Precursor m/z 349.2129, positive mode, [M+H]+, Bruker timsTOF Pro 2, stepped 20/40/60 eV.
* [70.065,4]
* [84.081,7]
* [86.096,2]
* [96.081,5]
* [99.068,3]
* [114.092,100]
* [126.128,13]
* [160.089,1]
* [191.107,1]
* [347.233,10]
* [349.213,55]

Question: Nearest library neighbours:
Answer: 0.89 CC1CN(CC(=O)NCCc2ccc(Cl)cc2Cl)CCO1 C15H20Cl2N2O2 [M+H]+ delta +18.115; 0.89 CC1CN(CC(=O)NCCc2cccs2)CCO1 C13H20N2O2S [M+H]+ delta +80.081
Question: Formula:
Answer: C19H28N2O4
Question: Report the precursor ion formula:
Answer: C19H29N2O4+
Question: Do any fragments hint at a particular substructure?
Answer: 70.065 = pyrrolinium (proline/pyrrolidine immonium)
Question: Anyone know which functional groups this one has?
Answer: amide, methoxy, tertiary amine, benzene ring, morpholine, pyrrolidine
Question: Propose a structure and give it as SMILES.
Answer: COc1ccc(C2CCCN2C(=O)CN2CCOC(C)C2)cc1OC
